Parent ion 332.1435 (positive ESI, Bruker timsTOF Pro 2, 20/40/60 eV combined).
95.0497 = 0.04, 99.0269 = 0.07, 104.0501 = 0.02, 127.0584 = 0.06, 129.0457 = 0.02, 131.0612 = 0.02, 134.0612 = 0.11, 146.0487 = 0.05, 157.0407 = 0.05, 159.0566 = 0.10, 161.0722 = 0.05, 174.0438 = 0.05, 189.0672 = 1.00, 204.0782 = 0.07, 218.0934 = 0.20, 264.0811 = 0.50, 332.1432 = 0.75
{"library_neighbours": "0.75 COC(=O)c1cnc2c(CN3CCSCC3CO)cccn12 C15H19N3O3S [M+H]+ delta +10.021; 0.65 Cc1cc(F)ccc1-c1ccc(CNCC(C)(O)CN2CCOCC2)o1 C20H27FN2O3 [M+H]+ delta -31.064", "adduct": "[M+H]+", "formula": "C17H21N3O2S", "fragments": "264.0811 C12H14N3O2S+; 218.0934 C11H12N3O2+; 204.0782 C10H10N3O2+; 189.0672 C10H9N2O2+; 159.0566 C9H7N2O+; 157.0407 C9H5N2O+; 127.0584 C7H11S+; 99.0269 C5H7S+", "rdbe": "9", "groups": "ester, methoxy, tertiary amine, thioether, pyridine, imidazole", "smiles": "COC(=O)c1cnc2c(CN3CCSCC3C3CC3)cccn12"}
